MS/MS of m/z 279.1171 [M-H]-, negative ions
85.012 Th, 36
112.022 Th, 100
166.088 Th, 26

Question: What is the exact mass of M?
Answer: 280.1245
Question: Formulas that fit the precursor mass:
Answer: C14H20N2O2S (-0.6 ppm), C9H21ClN6S (+2.4 ppm), C16H21ClO2 (+4.9 ppm), C9H15F3N6O (-5.6 ppm), C12H19F3N2S (+8.1 ppm); 25 CHNOPSFCl formulas within 10 ppm
Question: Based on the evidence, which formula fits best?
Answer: C14H20N2O2S
Question: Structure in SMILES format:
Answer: Cc1ccc(NC(=O)NC2C3CCC(C3)C2CO)s1
Question: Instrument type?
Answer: Bruker timsTOF Pro 2
Question: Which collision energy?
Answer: 40 eV
Question: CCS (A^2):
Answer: 170.8
